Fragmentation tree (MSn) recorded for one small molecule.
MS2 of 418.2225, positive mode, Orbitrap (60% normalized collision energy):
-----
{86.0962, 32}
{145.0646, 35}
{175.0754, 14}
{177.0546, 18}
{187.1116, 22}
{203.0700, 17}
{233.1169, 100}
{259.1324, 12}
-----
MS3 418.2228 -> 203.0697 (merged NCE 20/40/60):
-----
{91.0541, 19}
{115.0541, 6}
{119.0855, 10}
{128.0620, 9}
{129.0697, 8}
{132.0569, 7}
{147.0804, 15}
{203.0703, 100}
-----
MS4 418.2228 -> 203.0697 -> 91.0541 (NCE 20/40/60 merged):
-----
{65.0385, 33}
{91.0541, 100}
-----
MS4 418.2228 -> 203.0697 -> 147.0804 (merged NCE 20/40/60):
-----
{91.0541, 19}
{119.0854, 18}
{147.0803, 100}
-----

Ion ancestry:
C23H32NO6+ -(C11H21NO3)-> C12H11O3+ -(C2O2)-> C10H11O+
1. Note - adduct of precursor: [M+H]+
2. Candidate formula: C23H31NO6
3. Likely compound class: Organic acids and derivatives / Carboxylic acids and derivatives
4. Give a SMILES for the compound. CCCCc1cc(=O)oc2c(C)c(OC(C)C(=O)NC(CC(C)C)C(=O)O)ccc12
5. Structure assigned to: EiM07-16987
